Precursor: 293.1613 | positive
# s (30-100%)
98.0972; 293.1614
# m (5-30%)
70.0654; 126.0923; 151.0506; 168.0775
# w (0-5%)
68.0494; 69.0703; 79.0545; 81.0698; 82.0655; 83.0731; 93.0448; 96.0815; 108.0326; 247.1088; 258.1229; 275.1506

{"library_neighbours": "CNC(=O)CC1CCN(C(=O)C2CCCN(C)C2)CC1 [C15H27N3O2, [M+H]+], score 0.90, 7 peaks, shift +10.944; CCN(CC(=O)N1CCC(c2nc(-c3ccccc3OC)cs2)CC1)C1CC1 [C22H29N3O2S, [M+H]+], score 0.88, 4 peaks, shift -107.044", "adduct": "[M+H]+", "neutral_mass": "292.1535", "formula": "C14H20N4O3", "fragments": "168.0775 C7H10N3O2+; 151.0506 C7H7N2O2+; 126.0923 C7H12NO+; 98.0972 C6H12N+; 70.0654 C4H8N+", "rdbe": "7", "smiles": "COc1ncc(NC(=O)C2(C)CCCNC2)cc1C(N)=O", "name": "2-methoxy-5-(3-methylpiperidine-3-amido)pyridine-3-carboxamide", "instrument": "Bruker timsTOF Pro 2", "collision_energy": "stepped 20/40/60 eV", "ccs": "178.5"}
